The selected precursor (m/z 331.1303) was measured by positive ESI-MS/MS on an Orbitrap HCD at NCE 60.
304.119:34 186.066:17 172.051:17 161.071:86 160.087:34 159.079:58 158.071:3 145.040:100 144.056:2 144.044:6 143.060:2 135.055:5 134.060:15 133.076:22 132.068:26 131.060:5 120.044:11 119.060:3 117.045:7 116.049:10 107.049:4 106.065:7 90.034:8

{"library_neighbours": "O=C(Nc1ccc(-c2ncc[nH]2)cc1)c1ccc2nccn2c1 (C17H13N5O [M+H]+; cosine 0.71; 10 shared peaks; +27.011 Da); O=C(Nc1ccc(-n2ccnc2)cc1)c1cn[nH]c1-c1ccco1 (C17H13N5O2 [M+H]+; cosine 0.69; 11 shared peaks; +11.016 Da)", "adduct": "[M+H]+", "formula": "C18H14N6O", "fragments": "186.066 C10H8N3O+, 172.051 C9H6N3O+, 160.087 C9H10N3+, 159.079 C9H9N3+, 158.071 C9H8N3+, 120.044 C7H6NO+, 107.049 C7H7O+, 90.034 C6H4N+", "groups": "amide; benzene ring; imidazole", "smiles": "O=C(Nc1ccc(-n2ccnc2)cc1)c1ccc(-n2cnnc2)cc1"}
